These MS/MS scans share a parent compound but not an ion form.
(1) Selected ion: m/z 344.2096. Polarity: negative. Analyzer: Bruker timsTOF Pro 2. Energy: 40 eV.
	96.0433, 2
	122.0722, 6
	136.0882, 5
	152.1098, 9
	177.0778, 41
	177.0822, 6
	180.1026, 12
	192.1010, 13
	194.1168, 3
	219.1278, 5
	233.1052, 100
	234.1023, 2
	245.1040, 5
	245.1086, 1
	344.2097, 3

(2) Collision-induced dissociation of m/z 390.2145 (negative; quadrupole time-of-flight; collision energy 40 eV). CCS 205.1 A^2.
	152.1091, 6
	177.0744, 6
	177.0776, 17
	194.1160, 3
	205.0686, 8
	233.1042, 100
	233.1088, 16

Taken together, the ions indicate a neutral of 345.2169 from 344.2096 as [M-H]-, 345.2163 from 390.2145 as [M+HCOO]-.
FORMULA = C18H27N5O2
FRAGMENTS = from the [M+HCOO]- precursor, 233.1042 C11H13N4O2-, 177.0776 C8H9N4O-, 152.1091 C9H14NO-
NAME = 1-cyclohexyl-N-{[2-(dimethylamino)pyrimidin-4-yl]methyl}-5-oxopyrrolidine-3-carboxamide
SMILES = CN(C)c1nccc(CNC(=O)C2CC(=O)N(C3CCCCC3)C2)n1
